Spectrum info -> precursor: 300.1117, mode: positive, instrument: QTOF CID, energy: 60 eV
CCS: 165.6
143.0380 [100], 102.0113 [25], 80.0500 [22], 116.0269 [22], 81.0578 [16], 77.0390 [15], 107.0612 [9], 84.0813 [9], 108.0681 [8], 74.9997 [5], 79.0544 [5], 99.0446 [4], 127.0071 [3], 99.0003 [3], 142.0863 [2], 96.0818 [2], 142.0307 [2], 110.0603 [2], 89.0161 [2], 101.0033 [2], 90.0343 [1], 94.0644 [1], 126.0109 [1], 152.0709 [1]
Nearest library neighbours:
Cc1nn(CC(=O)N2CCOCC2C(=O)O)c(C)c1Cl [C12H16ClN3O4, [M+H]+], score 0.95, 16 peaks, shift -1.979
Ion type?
[M+H]+
Neutral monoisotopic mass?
299.1037
Possible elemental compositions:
C13H18ClN3O3 (+2.5 ppm), C11H14FN5O4 (+4.8 ppm), C8H19Cl2N7O (+5.4 ppm), C9H22N3O4PS (-8.2 ppm); 33 CHNOPSFCl formulas within 10 ppm
Candidate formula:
C13H18ClN3O3
Informative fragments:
84.0813 = tetrahydropyridinium (piperidine type)
Name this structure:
1-[2-(4-chloro-3,5-dimethyl-1H-pyrazol-1-yl)acetyl]piperidine-3-carboxylic acid
Identify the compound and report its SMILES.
Cc1nn(CC(=O)N2CCCC(C(=O)O)C2)c(C)c1Cl
